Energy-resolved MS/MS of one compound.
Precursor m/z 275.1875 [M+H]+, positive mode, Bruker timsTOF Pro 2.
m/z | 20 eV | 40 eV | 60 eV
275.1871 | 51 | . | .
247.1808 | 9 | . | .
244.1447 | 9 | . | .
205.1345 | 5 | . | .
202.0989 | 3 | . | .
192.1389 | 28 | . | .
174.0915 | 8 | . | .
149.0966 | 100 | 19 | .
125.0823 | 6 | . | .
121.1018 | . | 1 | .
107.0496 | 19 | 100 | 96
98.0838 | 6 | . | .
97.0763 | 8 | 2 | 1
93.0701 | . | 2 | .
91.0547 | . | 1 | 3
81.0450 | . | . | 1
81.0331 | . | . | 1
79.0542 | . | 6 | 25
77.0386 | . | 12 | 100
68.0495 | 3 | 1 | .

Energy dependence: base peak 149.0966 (C10H13O+) at low CE -> 77.0386 (C6H5+) at high CE.
FRAGMENTS: 192.1389 C12H18NO+; 149.0966 C10H13O+; 107.0496 C7H7O+; 79.0542 C6H7+; 77.0386 C6H5+
FORMULA: C15H22N4O
SMILES: CC(C)Oc1cccc(CN(C)Cc2cn(C)nn2)c1
NAME: methyl[(1-methyl-1H-1,2,3-triazol-4-yl)methyl]{[3-(propan-2-yloxy)phenyl]methyl}amine
